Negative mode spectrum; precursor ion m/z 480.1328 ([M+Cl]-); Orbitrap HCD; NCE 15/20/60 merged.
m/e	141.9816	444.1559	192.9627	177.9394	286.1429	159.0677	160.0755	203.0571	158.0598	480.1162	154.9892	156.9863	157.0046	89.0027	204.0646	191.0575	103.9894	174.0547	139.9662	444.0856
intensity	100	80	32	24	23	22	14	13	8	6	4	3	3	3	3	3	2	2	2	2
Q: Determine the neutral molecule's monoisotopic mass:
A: 445.1656
Q: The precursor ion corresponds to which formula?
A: C24H28Cl2NO5-
Q: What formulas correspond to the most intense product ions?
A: 444.1559 C24H27ClNO5-, 160.0755 C10H10NO-, 141.9816 C6H3ClO2-
Q: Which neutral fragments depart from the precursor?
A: ClH (hydrogen chloride) to 444.1559
Q: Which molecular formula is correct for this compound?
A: C24H28ClNO5
Q: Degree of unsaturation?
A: 11
Q: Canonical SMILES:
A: COc1cc(C2C(C(=O)OC3CCCCC3)=C(C)NC3=C2C(=O)CCC3)cc(Cl)c1O
Q: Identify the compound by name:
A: cyclohexyl 4-(3-chloro-4-hydroxy-5-methoxyphenyl)-2-methyl-5-oxo-1,4,5,6,7,8-hexahydroquinoline-3-carboxylate
